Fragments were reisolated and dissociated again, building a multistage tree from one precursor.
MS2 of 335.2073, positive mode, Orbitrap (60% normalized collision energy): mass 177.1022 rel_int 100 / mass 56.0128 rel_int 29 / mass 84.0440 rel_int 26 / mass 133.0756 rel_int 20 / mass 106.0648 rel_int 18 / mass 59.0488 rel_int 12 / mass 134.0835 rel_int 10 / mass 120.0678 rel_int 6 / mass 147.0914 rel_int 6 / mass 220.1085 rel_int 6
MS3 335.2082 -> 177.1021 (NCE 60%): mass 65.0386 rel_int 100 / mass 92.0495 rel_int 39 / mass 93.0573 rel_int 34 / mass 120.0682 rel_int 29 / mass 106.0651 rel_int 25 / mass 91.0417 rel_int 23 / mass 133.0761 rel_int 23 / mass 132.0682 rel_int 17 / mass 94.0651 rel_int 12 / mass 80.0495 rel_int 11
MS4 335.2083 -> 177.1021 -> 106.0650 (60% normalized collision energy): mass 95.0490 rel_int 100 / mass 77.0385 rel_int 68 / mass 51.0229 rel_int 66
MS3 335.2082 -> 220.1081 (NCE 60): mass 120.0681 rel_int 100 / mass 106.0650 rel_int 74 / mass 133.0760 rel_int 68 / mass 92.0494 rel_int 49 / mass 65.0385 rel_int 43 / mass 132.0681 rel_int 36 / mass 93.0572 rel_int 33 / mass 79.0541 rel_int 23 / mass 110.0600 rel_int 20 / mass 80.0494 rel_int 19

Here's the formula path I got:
C17H27N4O3+ -(C7H14N2O2)-> C10H13N2O+ -(C3H5NO)-> C7H8N+
C17H27N4O3+ -(C6H13NO)-> C11H14N3O2+
Precursor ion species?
[M+H]+
Write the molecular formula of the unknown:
C17H26N4O3
Structure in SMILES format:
CC1CN(C(=O)NCc2cccc(N3CCOCC3)n2)C(C)CO1
